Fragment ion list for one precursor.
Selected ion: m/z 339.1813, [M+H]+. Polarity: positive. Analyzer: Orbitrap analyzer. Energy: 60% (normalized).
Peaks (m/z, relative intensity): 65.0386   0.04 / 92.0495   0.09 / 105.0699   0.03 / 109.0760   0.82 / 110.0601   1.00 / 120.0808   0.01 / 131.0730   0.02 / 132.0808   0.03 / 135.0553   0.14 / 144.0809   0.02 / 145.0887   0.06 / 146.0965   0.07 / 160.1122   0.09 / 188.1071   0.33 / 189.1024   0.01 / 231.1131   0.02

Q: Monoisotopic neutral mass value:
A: 338.1743
Q: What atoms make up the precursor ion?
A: C19H23N4O2+
Q: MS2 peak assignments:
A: 188.1071 C12H14NO+; 160.1122 C11H14N+; 146.0965 C10H12N+; 145.0887 C10H11N+; 135.0553 C7H7N2O+; 109.0760 C6H9N2+; 92.0495 C6H6N+
Q: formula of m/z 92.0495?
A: C6H6N+
Q: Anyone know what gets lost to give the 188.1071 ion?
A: C7H9N3O
Q: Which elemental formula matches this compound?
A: C19H22N4O2
Q: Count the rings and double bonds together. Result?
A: 11
Q: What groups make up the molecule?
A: lactam, urea, benzene ring, pyridine
Q: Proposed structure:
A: Cc1ccc(N2CC(NC(=O)NCc3ccccn3)CC2=O)cc1C
